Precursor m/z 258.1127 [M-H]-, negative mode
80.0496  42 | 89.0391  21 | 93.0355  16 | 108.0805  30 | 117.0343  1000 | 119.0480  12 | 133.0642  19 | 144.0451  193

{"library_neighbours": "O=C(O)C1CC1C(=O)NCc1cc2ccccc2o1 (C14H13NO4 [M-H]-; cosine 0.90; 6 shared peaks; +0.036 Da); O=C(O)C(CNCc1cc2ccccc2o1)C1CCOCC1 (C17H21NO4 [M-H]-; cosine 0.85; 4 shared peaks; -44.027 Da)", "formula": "C15H17NO3", "fragments": "144.0451 C9H6NO-, 117.0343 C8H5O-, 80.0496 C5H6N-", "smiles": "O=C(O)C1CCCN(Cc2cc3ccccc3o2)C1", "instrument": "Bruker timsTOF Pro 2", "collision_energy": "60 eV", "ccs": "168.8"}
